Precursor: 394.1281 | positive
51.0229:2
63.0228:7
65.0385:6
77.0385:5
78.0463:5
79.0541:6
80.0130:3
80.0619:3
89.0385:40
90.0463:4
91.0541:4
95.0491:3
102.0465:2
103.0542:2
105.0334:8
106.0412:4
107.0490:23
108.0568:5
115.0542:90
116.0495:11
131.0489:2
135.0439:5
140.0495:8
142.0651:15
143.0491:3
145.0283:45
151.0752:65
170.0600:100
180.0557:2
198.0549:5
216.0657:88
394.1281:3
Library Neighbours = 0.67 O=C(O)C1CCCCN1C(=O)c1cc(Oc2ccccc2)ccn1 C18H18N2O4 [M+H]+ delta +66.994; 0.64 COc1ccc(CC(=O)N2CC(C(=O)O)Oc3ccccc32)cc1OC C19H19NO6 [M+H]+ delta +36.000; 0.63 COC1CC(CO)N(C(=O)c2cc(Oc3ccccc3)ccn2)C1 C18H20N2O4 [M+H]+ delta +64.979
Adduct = [M+H]+
Formula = C22H19NO6
Precursor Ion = C22H20NO6+
Smiles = COc1ccc(CC(=O)OCc2cc(-c3cc4ccccc4o3)on2)cc1OC
Instrument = Orbitrap ID-X, MSn scans merged into one pseudo-MS2
Collision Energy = stepped or merged NCE 15/20/40/60
